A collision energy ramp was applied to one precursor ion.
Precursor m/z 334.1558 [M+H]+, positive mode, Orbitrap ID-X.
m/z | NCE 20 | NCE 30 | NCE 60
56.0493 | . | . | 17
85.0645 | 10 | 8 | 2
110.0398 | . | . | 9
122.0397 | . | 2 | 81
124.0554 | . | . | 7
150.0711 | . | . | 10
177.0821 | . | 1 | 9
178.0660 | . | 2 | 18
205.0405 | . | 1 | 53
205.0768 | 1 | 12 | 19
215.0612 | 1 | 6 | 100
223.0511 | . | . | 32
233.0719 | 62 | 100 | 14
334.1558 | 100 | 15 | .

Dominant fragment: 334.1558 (C17H21FN3O3+) at low energy, 215.0612 (C12H8FN2O+) at high energy.
fragments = 233.0719 C12H10FN2O2+; 215.0612 C12H8FN2O+; 205.0768 C11H10FN2O+; 205.0405 C10H6FN2O2+; 56.0493 C3H6N+
formula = C17H20FN3O3
smiles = CCOc1cn(-c2ccc(F)cc2)nc1C(=O)NCC1CCCO1
